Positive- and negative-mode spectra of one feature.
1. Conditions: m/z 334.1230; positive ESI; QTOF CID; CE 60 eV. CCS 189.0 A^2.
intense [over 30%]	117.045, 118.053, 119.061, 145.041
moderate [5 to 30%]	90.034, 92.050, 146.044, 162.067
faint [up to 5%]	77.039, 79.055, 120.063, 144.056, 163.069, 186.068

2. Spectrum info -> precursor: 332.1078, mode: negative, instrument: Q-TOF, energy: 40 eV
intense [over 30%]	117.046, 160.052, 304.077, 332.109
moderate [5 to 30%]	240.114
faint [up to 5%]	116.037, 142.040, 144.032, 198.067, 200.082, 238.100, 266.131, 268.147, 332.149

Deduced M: 333.1157 from 334.1230 as [M+H]+, 333.1151 from 332.1078 as [M-H]-.
{"formula": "C16H19N3O3S", "fragments": "from the [M-H]- precursor, 304.077 C14H14N3O3S-; 240.114 C14H14N3O-; 198.067 C11H8N3O-; 160.052 C8H6N3O-; 117.046 C7H5N2-", "smiles": "C12(CCC1)CC(NC(=O)c1ccc3[nH]cnc3c1)CCS2(=O)=O"}
